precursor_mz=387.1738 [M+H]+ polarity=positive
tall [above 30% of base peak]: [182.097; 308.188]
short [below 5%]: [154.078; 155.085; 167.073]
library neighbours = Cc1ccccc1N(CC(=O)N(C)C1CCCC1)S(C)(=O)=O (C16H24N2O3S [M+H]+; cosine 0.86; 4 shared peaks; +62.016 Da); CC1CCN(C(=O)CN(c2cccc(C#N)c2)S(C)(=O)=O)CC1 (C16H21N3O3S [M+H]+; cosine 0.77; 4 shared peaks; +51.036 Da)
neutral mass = 386.1664
formula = C21H26N2O3S
fragments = 308.188 C20H24N2O+; 182.097 C13H12N+; 154.078 C12H10+
groups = amide, aniline nitrogen, sulfonamide, benzene ring
smiles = CS(=O)(=O)N(CC(=O)NC1CCCCC1)c1ccc2c3c(cccc13)CC2
instrument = Orbitrap ID-X
collision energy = merged NCE 15/20/60
